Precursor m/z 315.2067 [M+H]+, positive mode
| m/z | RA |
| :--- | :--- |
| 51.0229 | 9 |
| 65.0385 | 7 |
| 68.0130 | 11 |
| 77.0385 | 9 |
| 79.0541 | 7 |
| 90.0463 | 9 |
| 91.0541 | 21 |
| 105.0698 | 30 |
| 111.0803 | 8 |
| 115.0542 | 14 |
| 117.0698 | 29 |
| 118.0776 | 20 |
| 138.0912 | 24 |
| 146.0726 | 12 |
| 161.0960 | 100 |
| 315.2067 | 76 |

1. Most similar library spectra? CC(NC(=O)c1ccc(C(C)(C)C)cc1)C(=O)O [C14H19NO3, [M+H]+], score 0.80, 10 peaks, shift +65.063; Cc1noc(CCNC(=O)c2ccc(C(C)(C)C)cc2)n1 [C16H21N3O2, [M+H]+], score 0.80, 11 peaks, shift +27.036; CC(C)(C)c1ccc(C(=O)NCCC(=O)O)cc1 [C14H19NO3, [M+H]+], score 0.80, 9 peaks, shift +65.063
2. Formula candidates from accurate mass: C19H26N2O2 (0.0 ppm), C11H28ClFN6O (-0.9 ppm), C16H27FN2O3 (-3.7 ppm); 11 CHNOPSFCl formulas within 5 ppm
3. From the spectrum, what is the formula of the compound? C19H26N2O2
4. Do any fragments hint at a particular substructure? 77.0385 = phenyl
5. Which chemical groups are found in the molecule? amide, ketone, benzene ring
6. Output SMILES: C1(C)(C)CC(=O)C=C(NNC(=O)c2ccc(C(C)(C)C)cc2)C1
7. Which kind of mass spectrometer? Orbitrap ID-X, MSn scans merged into one pseudo-MS2
8. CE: stepped or merged NCE 20/40/45/60
